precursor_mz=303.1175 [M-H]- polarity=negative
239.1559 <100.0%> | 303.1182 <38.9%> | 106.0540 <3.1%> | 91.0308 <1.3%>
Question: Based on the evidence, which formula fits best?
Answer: C16H20N2O2S
Question: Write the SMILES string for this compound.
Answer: Cc1cccnc1NS(=O)(=O)c1c(C)c(C)cc(C)c1C
Question: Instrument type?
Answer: Bruker timsTOF Pro 2
Question: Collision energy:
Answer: 20/40/60 eV combined
Question: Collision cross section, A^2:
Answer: 169.4
